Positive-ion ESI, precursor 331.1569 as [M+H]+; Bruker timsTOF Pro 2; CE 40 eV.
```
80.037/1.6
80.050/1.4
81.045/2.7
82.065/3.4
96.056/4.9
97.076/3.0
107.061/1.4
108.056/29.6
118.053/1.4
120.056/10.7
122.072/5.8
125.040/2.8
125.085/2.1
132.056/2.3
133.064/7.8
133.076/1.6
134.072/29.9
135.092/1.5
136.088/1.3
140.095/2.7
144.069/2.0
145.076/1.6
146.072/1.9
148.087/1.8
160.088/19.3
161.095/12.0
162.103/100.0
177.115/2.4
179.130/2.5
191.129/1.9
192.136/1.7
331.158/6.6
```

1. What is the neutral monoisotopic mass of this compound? 330.1492
2. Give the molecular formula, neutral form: C17H19FN4O2
3. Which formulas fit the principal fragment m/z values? 120.056 C6H6N3+, 96.056 C4H6N3+, 82.065 C5H8N+
4. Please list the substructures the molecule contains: amide, benzene ring, piperidine, aryl fluoride
5. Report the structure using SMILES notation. O=C(COc1ccc(F)cc1)NC1CCCN(c2cccnn2)C1
